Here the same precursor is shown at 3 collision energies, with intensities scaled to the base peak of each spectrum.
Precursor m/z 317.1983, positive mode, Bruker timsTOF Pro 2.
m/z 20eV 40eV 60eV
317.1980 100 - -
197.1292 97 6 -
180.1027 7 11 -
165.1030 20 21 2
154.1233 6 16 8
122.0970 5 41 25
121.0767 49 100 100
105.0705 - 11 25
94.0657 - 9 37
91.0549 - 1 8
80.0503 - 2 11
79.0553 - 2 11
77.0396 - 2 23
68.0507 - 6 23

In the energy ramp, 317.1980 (C17H25N4O2+) starts as the base peak and 121.0767 (C7H9N2+) ends as it.
adduct: [M+H]+
fragments: 197.1292 C10H17N2O2+, 180.1027 C10H14NO2+, 165.1030 C9H13N2O+, 154.1233 C9H16NO+, 122.0970 C8H12N+, 121.0767 C7H9N2+, 105.0705 C8H9+, 94.0657 C6H8N+
formula: C17H24N4O2
smiles: COC1C2CC3CN(C(=O)NC4CCCc5cn[nH]c54)C1C3C2
